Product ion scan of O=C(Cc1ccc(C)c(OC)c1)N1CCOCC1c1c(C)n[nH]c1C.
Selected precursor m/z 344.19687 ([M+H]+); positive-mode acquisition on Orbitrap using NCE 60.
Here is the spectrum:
masses <- c(44.04935, 58.06489, 79.05396, 86.05972, 97.07574, 103.05398, 105.06956, 110.08356, 120.05668, 135.08015, 139.08635)
heights <- c(8, 6, 3, 45, 3, 3, 8, 3, 4, 100, 14)
